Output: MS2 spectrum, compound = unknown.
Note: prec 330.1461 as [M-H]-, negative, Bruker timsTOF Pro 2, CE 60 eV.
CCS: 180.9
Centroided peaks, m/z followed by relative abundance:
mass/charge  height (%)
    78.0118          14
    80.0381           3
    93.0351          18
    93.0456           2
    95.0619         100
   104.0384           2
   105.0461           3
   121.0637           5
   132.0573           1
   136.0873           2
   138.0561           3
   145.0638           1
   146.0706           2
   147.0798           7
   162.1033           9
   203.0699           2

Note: [M-H]- assumed; M = 330.1461 + 1.0073 = 331.1534 Da.
44 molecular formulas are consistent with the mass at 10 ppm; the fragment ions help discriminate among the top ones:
C17H21N3O4 +0.5 ppm, 100%
C12H22ClN7O2 +3.1 ppm, 100%
C13H17N9O2 +8.6 ppm, 100%
C17H21N3O4 or C13H17N9O2? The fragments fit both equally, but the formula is C17H21N3O4 (+0.5 ppm, RDBE 9).
How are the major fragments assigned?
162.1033 C9H12N3-, loss of C8H8O4
138.0561 C7H8NO2-, loss of C10H12N2O2
95.0619 C5H7N2-, loss of C12H13NO4
93.0351 C6H5O-, loss of C11H15N3O3
80.0381 C4H4N2-, loss of C13H16NO4
Proposed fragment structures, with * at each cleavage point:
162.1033 *N1CCCC1c1cnn(C)c1C
95.0619 *c1cnn(C)c1C
93.0351 *c1cc(*)c(CC)o1
Record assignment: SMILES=CCc1oc(C(=O)N2CCCC2c2cnn(C)c2C)cc1C(=O)O; formula=C17H21N3O4
